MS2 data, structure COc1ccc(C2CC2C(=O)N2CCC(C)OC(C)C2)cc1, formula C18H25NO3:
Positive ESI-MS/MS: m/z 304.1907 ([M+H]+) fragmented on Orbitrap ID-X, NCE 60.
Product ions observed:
mz_values = [175.0751,160.0514,157.0644,147.0800,144.0565,142.0409,132.0565,131.0488,115.0538,91.0538,88.0753,70.0648]
intensity_values = [14,100,8,19,10,21,30,13,17,32,13,9]
ann = ["C11H11O2+","C10H8O2+","C11H9O+","C10H11O+","C10H8O+","C10H6O+","C9H8O+","C9H7O+","C9H7+","C7H7+","C4H10NO+","C4H8N+"]
